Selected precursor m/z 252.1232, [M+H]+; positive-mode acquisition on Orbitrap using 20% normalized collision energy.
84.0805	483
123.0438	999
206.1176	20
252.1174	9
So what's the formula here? C13H17NO4
Which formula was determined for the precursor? C13H18NO4+
Predicted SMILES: Cc1cc(C(=O)N(C2CC2)C(C)C(=O)O)oc1C
